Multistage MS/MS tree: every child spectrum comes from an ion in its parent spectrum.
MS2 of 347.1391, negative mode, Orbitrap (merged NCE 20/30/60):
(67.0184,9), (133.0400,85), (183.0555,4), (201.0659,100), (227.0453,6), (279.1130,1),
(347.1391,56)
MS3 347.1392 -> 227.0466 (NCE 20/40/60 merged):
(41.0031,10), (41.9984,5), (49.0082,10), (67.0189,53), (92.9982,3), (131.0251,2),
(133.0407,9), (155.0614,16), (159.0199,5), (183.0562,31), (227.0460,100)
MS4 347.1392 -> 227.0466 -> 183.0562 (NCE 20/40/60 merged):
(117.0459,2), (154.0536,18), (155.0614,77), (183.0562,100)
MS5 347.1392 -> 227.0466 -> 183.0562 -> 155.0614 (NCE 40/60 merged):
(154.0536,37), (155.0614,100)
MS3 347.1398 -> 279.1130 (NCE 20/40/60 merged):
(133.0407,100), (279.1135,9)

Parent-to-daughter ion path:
C21H19N2O3- -(C9H12)-> C12H7N2O3- -(CO2)-> C11H7N2O- -(CO)-> C10H7N2-
C21H19N2O3- -(C4H4O)-> C17H15N2O2-
- Precursor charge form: [M-H]-
- Formula: C21H20N2O3
- Annotation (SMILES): CCC(C(=O)Nc1ccccc1NC(=O)c1ccco1)c1ccccc1
